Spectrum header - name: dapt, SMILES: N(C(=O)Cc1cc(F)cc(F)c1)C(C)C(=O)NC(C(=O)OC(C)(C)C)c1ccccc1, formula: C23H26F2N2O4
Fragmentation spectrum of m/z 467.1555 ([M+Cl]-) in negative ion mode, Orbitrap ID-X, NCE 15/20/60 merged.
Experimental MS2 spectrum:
+++ (above 30% of base peak): 431.1775, 467.1543
++ (5-30%): 127.0361, 203.0819, 357.1036
+ (below 5%): 41.9981, 116.0502, 170.0414
